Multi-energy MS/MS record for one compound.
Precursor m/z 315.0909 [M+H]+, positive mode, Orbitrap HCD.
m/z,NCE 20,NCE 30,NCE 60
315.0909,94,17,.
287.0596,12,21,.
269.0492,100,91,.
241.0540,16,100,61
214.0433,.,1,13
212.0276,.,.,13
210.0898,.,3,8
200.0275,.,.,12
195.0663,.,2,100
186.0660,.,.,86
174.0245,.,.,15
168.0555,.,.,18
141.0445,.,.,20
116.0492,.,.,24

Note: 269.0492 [C13H9N4OS+] is the top peak at low CE, replaced by 195.0663 [C11H7N4+] once the energy is high.
Annotate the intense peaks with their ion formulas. 287.0596 C13H11N4O2S+, 269.0492 C13H9N4OS+, 241.0540 C12H9N4S+, 212.0276 C11H6N3S+, 195.0663 C11H7N4+. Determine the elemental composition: C15H14N4O2S. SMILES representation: CCOC(=O)CSc1ncnc2c1cnn2-c1ccccc1.
